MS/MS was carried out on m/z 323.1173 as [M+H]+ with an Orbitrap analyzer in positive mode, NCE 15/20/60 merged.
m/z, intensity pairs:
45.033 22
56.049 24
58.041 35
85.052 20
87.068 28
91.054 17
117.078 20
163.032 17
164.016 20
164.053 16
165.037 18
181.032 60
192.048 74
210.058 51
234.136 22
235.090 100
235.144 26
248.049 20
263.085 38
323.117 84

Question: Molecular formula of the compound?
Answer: C14H18N4O3S
Question: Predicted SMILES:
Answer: COCCNC(=O)Cn1nnc2sc3c(c2c1=O)CCCC3
